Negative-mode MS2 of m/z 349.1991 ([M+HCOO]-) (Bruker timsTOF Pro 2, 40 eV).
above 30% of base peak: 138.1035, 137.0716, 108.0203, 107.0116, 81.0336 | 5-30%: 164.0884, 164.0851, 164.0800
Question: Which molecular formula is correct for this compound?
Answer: C15H24N6O
Question: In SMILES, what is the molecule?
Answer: CC(C)Cn1cc(NC(=O)Nc2cnn(CC(C)C)c2)cn1
Question: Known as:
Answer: 1,3-bis[1-(2-methylpropyl)-1H-pyrazol-4-yl]urea
